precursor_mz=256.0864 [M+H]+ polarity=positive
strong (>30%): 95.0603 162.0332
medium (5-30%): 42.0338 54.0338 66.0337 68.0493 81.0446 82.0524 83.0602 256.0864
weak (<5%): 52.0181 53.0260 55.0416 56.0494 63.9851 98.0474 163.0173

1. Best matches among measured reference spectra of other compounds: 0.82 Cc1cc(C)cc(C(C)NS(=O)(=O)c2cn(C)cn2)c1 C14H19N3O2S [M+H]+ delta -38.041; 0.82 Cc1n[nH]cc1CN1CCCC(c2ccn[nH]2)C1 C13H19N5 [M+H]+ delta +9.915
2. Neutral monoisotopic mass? 255.0790
3. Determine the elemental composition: C9H13N5O2S
4. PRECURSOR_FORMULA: C9H14N5O2S+
5. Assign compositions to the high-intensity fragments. 162.0332 C4H8N3O2S+; 95.0603 C5H7N2+; 83.0602 C4H7N2+; 82.0524 C4H6N2+; 81.0446 C4H5N2+
6. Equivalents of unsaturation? 6
7. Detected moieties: sulfonamide, imidazole, pyrazole
8. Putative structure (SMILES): Cc1[nH]ncc1CNS(=O)(=O)c1cn(C)cn1
9. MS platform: Orbitrap ID-X, MSn scans merged into one pseudo-MS2
10. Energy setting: NCE 15/20/40/60 merged
